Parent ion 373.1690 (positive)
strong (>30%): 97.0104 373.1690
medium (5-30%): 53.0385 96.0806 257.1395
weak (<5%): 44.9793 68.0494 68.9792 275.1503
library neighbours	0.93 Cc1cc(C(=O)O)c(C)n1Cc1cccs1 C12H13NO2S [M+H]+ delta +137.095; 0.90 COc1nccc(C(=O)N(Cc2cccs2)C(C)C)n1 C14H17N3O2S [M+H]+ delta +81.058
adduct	[M+H]+
candidate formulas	C19H24N4O2S (-0.7 ppm), C19H30ClO3P (-1.0 ppm), C17H18F2N8 (-1.4 ppm), C16H30F2O3S2 (+3.4 ppm); 37 CHNOPSFCl formulas within 5 ppm
formula	C19H24N4O2S
fragments	257.1395 C14H17N4O+, 97.0104 C5H5S+, 96.0806 C6H10N+, 53.0385 C4H5+
smiles	O=C(NCC1CCN(Cc2cccs2)CC1)c1cc(=O)[nH]c(C2CC2)n1
instrument	Orbitrap ID-X, MSn scans merged into one pseudo-MS2
collision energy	NCE 15/20/30/40/60 merged
